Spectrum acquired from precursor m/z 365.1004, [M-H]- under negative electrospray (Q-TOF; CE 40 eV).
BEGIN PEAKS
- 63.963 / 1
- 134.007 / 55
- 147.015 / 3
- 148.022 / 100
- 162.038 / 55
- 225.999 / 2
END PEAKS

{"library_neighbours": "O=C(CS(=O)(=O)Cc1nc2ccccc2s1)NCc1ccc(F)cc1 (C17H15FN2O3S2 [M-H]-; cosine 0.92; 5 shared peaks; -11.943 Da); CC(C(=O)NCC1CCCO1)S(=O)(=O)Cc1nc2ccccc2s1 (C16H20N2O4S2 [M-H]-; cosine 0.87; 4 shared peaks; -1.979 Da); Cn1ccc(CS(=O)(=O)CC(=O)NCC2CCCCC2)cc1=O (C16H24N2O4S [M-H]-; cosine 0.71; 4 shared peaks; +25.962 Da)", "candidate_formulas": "C17H22N2O3S2 (+1.3 ppm), C11H20Cl2N8O2 (-2.6 ppm), C18H10N10 (-3.6 ppm), C12H22F3O7P (+5.9 ppm), C13H19F5O6 (-6.8 ppm); 132 CHNOPSFCl formulas within 10 ppm", "formula": "C17H22N2O3S2", "smiles": "S(=O)(=O)(CC(=O)NC1CCCCC1C)Cc1nc2ccccc2s1", "name": "2-[(1,3-benzothiazol-2-yl)methanesulfonyl]-N-(2-methylcyclohexyl)acetamide"}
